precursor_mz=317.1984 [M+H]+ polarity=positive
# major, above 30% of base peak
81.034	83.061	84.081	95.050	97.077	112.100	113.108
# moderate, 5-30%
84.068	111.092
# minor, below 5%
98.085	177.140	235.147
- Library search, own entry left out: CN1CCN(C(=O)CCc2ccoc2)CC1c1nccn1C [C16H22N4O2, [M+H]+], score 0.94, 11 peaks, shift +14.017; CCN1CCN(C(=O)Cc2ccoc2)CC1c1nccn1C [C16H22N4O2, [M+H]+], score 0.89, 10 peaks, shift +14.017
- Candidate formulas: C17H24N4O2 (+3.8 ppm), C17H32OS2 (+5.3 ppm), C12H25ClN8 (+6.5 ppm), C12H22F2N8 (-7.7 ppm); 19 CHNOPSFCl formulas within 10 ppm
- Anyone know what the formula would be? C17H24N4O2
- Main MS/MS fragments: 113.108 C6H13N2+, 112.100 C6H12N2+, 97.077 C5H9N2+, 95.050 C6H7O+, 84.081 C5H10N+, 84.068 C4H8N2+, 83.061 C4H7N2+, 81.034 C5H5O+
- Which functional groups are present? amide; tertiary amine; piperazine; furan; imidazole
- Connectivity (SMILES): CCN1CCN(C(=O)CCc2ccoc2)CC1c1nccn1C
- MS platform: Bruker timsTOF Pro 2
- Collision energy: 60 eV
- Collision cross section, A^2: 166.5
